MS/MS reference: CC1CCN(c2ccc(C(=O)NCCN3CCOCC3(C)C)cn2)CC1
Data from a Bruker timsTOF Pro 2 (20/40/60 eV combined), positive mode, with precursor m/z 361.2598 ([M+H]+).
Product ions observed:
98.097; 6.7 = C6H12N+
203.119; 100.0 = C12H15N2O+
246.161; 57.1 = C14H20N3O+
361.260; 70.6 = C20H33N4O2+
Collision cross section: 197.4
